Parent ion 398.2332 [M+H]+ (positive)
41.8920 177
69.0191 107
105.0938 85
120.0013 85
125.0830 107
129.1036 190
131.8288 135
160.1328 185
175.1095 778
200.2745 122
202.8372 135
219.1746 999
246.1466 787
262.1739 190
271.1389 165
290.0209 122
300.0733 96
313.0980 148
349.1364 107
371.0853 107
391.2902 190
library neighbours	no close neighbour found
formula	C24H31NO4
precursor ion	C24H32NO4+
fragments	246.1466 C15H20NO2+; 175.1095 C12H15O+; 69.0191 C3H3NO+
rdbe	10
groups	amide; methoxy; benzene ring
smiles	COc1cc(C)c(C(C)NC(=O)C2(c3ccc(C)cc3)CCOCC2)cc1OC
instrument	Bruker timsTOF Pro 2
collision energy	20 eV
ccs	288.1
